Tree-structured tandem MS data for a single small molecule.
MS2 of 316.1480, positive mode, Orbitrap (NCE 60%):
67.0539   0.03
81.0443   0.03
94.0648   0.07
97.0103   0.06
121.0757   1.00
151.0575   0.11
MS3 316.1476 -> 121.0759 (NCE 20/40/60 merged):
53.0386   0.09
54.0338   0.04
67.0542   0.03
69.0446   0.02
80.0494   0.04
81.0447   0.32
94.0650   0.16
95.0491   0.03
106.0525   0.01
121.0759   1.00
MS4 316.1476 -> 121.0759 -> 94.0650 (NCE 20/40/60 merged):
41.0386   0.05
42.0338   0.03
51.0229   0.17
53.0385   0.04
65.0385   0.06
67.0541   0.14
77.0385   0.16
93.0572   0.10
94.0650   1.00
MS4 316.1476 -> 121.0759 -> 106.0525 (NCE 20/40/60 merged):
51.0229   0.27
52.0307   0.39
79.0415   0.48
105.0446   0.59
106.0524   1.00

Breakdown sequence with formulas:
C17H22N3OS+ -(C10H13NOS)-> C7H9N2+ -(CHN)-> C6H8N+
C17H22N3OS+ -(C10H13NOS)-> C7H9N2+ -(CH3)-> C6H6N2+
1. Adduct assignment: [M+H]+
2. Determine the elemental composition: C17H21N3OS
3. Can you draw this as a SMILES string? O=C(NC1CCn2nccc2C1)C1(c2cccs2)CCCC1
